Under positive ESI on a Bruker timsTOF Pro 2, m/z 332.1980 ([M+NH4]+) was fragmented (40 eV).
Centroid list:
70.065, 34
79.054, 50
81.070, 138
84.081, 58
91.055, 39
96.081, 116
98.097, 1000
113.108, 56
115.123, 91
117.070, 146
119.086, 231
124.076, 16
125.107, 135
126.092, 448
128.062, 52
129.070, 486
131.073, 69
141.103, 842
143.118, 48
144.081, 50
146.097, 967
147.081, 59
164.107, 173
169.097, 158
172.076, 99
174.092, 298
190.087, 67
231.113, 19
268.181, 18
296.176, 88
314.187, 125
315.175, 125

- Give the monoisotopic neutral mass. 314.1630
- formula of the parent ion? C18H26N3O3+
- Top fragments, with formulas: 146.097 C10H12N+, 141.103 C7H13N2O+, 129.070 C10H9+, 126.092 C7H12NO+, 98.097 C6H12N+
- Any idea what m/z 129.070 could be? C10H9+
- Identify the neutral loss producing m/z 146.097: C8H14N2O3
- Molecular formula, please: C18H22N2O3
- What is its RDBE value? 9
- Groups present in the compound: amide, lactam, methoxy, benzene ring, piperidine
- Proposed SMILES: COc1ccc(C(=O)N2CCCC3C(=O)NCC32)cc1C1CC1
